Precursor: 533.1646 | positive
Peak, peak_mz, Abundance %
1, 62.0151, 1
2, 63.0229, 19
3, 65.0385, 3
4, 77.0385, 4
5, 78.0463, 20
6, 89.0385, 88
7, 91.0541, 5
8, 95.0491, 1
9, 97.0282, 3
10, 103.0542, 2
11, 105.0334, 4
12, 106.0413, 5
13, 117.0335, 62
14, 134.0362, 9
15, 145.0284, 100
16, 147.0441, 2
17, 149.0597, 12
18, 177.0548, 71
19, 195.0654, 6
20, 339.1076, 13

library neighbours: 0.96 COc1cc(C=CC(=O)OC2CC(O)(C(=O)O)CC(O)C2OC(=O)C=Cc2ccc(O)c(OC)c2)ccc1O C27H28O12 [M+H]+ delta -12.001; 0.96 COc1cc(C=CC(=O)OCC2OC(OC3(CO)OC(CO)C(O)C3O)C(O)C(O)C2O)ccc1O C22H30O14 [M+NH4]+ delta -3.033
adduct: [M+H-H2O]+
neutral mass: 550.1686
formula: C26H30O13
fragments: 339.1076 C16H19O8+, 177.0548 C10H9O3+, 149.0597 C9H9O2+, 145.0284 C9H5O2+, 117.0335 C8H5O+, 89.0385 C7H5+, 78.0463 C6H6+, 63.0229 C5H3+
diagnostic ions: 177.0548 = feruloyl acylium; 91.0541 = benzyl/tropylium
class: Hydroxycinnamic acids and derivatives
smiles: O(C(=O)C=Cc1ccc(O)c(OC)c1)C1C(O)C(CO)OC(OC2OC=C3C(=O)OCCC3(O)C2C=C)C1O
instrument: Orbitrap ID-X, MSn scans merged into one pseudo-MS2
collision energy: merged NCE 15/20/40/60
